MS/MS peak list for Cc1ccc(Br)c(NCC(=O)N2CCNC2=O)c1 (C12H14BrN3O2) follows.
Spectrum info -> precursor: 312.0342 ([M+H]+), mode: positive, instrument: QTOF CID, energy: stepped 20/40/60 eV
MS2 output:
87.056 69 C3H7N2O+
91.055 130 C7H7+
99.056 73 C4H7N2O+
118.066 244 C8H8N+
119.073 180 C8H9N+
120.081 180 C8H10N+
127.051 999 C5H7N2O2+
147.068 33 C9H9NO+
197.992 901 C8H9BrN+
215.106 26 C12H13N3O+
233.116 95 C12H15N3O2+
312.035 73 C12H15BrN3O2+
